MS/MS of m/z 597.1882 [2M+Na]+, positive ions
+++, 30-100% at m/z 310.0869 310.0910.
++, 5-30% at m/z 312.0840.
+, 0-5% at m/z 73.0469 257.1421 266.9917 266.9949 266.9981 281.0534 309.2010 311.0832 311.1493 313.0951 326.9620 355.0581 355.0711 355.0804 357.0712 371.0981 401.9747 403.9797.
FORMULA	C13H18FNO3S
GROUPS	methoxy; sulfonamide; benzene ring; aryl fluoride
SMILES	COc1cc(S(=O)(=O)NC2CCCCC2)ccc1F
INSTRUMENT	Bruker timsTOF Pro 2
COLLISION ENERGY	40 eV
CCS	250.3
